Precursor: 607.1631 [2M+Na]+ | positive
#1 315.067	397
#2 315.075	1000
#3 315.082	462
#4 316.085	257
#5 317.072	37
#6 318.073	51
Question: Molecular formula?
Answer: C14H16N2O3S
Question: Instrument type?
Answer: Bruker timsTOF Pro 2
Question: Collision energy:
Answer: 40 eV
